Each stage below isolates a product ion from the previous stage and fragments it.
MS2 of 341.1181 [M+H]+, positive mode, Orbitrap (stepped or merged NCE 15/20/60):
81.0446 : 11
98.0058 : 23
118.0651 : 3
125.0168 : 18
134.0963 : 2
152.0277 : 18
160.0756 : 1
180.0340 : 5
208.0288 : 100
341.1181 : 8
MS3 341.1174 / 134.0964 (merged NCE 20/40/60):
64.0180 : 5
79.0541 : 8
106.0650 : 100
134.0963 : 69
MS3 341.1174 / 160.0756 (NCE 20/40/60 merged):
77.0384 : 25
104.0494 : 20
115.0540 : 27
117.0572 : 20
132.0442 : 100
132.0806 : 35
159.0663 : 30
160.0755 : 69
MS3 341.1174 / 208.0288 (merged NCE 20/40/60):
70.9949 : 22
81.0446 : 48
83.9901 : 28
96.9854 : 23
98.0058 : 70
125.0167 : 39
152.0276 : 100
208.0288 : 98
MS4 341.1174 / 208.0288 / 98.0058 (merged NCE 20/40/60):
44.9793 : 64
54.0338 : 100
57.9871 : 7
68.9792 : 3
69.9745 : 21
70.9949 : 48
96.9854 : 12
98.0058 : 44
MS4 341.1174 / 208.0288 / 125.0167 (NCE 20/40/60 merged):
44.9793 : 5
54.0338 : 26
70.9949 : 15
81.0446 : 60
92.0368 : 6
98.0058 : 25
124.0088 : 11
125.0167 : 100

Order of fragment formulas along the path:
C16H17N6OS+, minus C7H5N5OS gives C9H12N+
C16H17N6OS+, minus C6H7N5S gives C10H10NO+
C16H17N6OS+, minus C9H11N gives C7H6N5OS+, minus C3H2N4O gives C4H4NS+
{"formula": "C16H16N6OS", "smiles": "Cn1nnc2c(SCC(=O)N3CCCc4ccccc43)ncnc21"}
